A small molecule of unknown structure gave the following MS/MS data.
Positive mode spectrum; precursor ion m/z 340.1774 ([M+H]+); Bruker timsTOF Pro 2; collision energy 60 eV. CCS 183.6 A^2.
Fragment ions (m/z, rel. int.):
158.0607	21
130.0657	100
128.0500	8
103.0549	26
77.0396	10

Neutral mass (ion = [M+H]+): 340.1774 - 1.0073 = 339.1701 Da.
Elemental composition C18H21N5O2 (+1.8 ppm, RDBE 11), picked from 33 formulas within 10 ppm.
Major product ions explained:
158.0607 C10H8NO+, loss of C8H14N4O
130.0657 C9H8N+, loss of C9H14N4O2
128.0500 C9H6N+, loss of C9H16N4O2
77.0396 C6H5+, loss of C12H17N5O2; phenyl
Note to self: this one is Cn1ccc2c(C(=O)NCC3CC(c4nnc[nH]4)CC3O)cccc21, C18H21N5O2.
